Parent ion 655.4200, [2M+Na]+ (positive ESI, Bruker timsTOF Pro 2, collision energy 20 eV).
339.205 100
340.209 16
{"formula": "C19H28N2O2"}
